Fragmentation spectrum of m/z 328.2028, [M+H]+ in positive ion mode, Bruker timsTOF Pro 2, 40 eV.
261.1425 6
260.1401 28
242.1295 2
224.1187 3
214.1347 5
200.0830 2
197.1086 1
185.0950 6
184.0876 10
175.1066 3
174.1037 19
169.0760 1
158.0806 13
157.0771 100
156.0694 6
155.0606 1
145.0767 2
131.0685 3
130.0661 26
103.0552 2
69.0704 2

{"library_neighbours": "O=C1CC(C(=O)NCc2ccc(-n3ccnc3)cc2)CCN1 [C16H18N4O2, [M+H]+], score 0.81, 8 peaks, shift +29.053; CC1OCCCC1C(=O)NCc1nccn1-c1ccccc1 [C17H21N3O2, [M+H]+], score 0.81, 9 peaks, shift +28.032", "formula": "C19H25N3O2", "fragments": "260.1401 C14H18N3O2+, 174.1037 C10H12N3+, 157.0771 C10H9N2+", "groups": "amide, benzene ring, imidazole", "smiles": "C(NC(=O)C(CC)OC1CCCC1)c1ccccc1-n1ccnc1"}
